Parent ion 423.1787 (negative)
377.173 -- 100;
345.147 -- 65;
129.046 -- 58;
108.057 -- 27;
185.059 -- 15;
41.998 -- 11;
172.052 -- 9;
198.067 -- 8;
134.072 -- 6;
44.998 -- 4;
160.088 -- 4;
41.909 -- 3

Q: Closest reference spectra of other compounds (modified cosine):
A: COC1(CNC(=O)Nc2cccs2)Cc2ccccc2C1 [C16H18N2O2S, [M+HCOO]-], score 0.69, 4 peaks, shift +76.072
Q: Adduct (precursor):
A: [M+HCOO]-
Q: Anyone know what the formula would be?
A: C20H22N6O2
Q: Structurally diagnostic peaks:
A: 41.998 = cyanate
Q: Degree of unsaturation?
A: 13
Q: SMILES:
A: c1nc(C)cc(N2CC(OC)CC2CNC(=O)c2cnc3cnccc3c2)n1
Q: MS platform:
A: Orbitrap ID-X, MSn scans merged into one pseudo-MS2
Q: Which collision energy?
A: NCE 15/20/40/60 merged
